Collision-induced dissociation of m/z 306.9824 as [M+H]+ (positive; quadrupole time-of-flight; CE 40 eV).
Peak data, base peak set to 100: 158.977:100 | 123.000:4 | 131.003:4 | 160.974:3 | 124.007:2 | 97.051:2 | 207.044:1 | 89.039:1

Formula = C9H8Cl2N4O2S
Smiles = O=S(=O)(Cc1c(Cl)cccc1Cl)Nc1nnc[nH]1
